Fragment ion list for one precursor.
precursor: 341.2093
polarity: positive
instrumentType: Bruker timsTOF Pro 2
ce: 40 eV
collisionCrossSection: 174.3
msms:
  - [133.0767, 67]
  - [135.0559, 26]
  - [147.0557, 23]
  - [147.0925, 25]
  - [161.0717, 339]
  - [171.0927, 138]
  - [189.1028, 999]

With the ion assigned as [M+H]+, the free molecule has mass 341.2093 - 1.0073 = 340.2020.
At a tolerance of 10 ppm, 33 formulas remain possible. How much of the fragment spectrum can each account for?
C15H25FN6O2 -0.8 ppm, 91%
C16H29N4O2P -2.3 ppm, 91%
C18H24N6O +2.5 ppm, 100%
C16H34FO2PS +5.6 ppm, 99%
C15H28N6OS -7.4 ppm, 91%
Final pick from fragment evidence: C18H24N6O, at +2.5 ppm, RDBE 10.
Which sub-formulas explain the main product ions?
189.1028 C11H13N2O+, loss of C7H12N4
171.0927 C11H11N2+, loss of C7H14N4O
161.0717 C9H9N2O+, loss of C9H16N4
133.0767 C8H9N2+, loss of C10H16N4O
Substructure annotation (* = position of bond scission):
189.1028 *C(=O)c1cccnc1N1CCCCC1
Identified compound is 2-(piperidin-1-yl)-3-[3-(1H-1,2,3-triazol-1-yl)piperidine-1-carbonyl]pyridine; C18H24N6O; O=C(c1cccnc1N1CCCCC1)N1CCCC(n2ccnn2)C1
